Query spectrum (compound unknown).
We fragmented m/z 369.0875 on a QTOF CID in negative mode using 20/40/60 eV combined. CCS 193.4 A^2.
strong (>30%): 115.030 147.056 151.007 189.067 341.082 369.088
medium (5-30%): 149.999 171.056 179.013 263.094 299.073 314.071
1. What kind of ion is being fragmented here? [M-H]-
2. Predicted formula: C17H15ClN6O2
3. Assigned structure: CC(=O)Nc1cc(NC(=O)c2ccc(-n3cnnn3)cc2Cl)ccc1C
